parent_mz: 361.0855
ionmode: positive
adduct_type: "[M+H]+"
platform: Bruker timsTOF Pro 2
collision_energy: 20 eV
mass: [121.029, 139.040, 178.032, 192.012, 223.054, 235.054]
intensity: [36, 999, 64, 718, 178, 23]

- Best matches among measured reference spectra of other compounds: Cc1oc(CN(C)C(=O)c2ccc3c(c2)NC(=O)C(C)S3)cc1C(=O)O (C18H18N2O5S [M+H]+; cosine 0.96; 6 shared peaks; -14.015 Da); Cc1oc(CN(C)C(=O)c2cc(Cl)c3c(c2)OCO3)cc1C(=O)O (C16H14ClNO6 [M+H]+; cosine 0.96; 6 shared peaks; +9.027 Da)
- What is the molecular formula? C17H16N2O5S
- RDB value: 11
- Tentative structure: Cc1oc(CN(C)C(=O)c2ccc3c(c2)NC(=O)CS3)cc1C(=O)O
- What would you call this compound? 2-methyl-5-{[N-methyl-1-(3-oxo-3,4-dihydro-2H-1,4-benzothiazin-6-yl)formamido]methyl}furan-3-carboxylic acid
